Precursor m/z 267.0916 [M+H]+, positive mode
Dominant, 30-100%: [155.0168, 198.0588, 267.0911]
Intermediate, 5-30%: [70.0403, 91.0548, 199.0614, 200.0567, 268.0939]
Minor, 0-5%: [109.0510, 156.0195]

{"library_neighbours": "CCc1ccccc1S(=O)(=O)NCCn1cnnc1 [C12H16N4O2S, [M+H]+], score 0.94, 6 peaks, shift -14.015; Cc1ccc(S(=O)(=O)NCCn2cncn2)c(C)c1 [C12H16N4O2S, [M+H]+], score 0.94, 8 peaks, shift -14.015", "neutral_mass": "266.0837", "candidate_formulas": "C19H10N2 (-0.3 ppm), C11H14N4O2S (+2.2 ppm), C16H11FN2O (-4.6 ppm), C10H16ClF5 (-6.6 ppm); 24 CHNOPSFCl formulas within 10 ppm", "formula": "C11H14N4O2S", "groups": "sulfonamide, benzene ring", "smiles": "Cc1ccc(S(=O)(=O)NCCn2cncn2)cc1", "instrument": "Bruker timsTOF Pro 2", "collision_energy": "20 eV", "ccs": "159.2"}
